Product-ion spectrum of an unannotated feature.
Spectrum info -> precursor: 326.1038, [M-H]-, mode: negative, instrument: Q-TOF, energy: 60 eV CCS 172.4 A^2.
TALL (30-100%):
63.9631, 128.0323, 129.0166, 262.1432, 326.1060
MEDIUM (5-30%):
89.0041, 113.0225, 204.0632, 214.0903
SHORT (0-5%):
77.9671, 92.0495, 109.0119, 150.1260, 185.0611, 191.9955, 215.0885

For [M-H]- the neutral molecule weighs 326.1038 + 1.0073 = 327.1111.
Accurate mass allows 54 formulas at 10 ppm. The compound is C16H19F2NO2S (+1.9 ppm, 7 rings plus double bonds).
Identify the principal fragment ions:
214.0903 C10H16NO2S-, loss of C6H2F2
191.9955 C6H4F2NO2S-, loss of C10H14
113.0225 C6H3F2-, loss of C10H15NO2S
63.9631 O2S-, loss of C16H18F2N
Best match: O=S(=O)(NC12CC3CC(CC(C3)C1)C2)c1ccc(F)c(F)c1 [C16H19F2NO2S]
